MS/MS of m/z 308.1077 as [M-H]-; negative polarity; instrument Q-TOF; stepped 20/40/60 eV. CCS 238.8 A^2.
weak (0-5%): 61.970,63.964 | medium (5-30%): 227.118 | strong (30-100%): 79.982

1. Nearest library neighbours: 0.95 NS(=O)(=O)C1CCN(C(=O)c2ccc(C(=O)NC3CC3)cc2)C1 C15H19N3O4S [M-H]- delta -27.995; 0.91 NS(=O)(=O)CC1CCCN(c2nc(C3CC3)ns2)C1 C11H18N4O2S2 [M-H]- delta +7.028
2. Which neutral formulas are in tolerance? C14H19N3O3S (+0.9 ppm), C12H21FNO5P (+2.7 ppm), C9H20ClN7OS (+3.6 ppm); 38 CHNOPSFCl formulas within 10 ppm
3. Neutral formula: C14H19N3O3S
4. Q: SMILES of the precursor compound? NS(=O)(=O)N(Cc1ccc(C(=O)NC2CC2)cc1)C1CC1
